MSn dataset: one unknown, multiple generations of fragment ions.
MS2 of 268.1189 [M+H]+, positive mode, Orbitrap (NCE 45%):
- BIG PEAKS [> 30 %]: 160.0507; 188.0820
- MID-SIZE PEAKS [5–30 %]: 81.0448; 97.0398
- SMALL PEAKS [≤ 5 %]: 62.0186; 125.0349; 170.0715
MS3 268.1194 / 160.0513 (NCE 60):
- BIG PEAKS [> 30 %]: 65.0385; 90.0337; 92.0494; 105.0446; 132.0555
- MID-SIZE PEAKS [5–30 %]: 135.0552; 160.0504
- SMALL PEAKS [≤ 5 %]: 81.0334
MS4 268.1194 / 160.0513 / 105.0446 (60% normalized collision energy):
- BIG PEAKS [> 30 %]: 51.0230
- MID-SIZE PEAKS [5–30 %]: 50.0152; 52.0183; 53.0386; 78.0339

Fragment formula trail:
C14H14N5O+, minus C6H8N2 gives C8H6N3O+, minus C2HNO gives C6H5N2+
Formula: C14H13N5O
Smiles: CCn1c(NC(=O)c2cnccn2)nc2ccccc21
Name: N-(1-ethyl-1H-1,3-benzodiazol-2-yl)pyrazine-2-carboxamide
